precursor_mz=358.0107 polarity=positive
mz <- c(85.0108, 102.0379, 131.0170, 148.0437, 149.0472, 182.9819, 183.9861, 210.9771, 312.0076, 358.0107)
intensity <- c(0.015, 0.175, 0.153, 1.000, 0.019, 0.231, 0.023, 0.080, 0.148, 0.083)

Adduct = [M+H]+
Formula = C14H16BrNO3S
Precursor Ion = C14H17BrNO3S+
Smiles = O=C(CCc1cccc(Br)c1)NC1(C(=O)O)CCSC1
Instrument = Bruker timsTOF Pro 2
Collision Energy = 20 eV
Ccs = 164.8
